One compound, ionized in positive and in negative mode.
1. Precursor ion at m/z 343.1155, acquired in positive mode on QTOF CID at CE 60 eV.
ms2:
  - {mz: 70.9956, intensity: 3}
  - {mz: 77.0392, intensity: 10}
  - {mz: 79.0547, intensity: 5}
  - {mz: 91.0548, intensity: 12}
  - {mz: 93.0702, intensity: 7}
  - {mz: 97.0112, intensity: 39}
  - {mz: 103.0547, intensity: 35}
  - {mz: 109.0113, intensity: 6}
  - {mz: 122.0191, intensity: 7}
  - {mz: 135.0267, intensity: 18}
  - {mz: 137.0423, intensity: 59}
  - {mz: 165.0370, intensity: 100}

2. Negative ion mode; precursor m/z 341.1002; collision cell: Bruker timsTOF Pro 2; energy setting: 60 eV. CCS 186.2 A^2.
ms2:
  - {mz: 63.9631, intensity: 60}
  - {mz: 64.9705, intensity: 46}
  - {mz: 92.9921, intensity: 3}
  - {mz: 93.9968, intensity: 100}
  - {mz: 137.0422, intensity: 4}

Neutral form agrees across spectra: 342.1082 from 343.1155 as [M+H]+, 342.1075 from 341.1002 as [M-H]-.
{"formula": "C15H22N2O3S2", "fragments": "from the [M+H]+ precursor, 165.0370 C9H9OS+, 137.0423 C8H9S+, 135.0267 C8H7S+, 122.0191 C7H6S+, 97.0112 C5H5S+", "smiles": "CNS(=O)(=O)C1CCN(C(=O)c2csc3c2CCCC3)CC1"}
